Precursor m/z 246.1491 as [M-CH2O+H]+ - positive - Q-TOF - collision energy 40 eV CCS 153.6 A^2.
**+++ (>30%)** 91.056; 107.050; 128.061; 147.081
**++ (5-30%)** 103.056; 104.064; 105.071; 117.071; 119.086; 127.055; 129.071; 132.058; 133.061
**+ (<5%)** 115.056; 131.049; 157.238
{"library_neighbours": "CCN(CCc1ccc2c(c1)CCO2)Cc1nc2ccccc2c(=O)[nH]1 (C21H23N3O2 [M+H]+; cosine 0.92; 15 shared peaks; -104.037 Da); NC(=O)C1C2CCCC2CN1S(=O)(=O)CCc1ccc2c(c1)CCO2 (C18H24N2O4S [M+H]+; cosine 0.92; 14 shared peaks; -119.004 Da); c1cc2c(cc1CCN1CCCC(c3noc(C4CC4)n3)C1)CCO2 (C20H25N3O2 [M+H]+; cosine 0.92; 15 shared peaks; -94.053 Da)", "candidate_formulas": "C16H21NO3 (+0.9 ppm), C13H22FNO4 (-3.3 ppm), C10H22N5O2P (+4.6 ppm); 10 CHNOPSFCl formulas within 10 ppm", "formula": "C16H21NO3", "fragments": "147.081 C10H11O+; 128.061 C10H8+; 107.050 C7H7O+", "diagnostic_ions": "107.050 = hydroxybenzyl, 91.056 = benzyl/tropylium", "rdbe": "7", "smiles": "COc1ccc2c(c1)CC(NC(=O)C1CCOC1)CC2"}
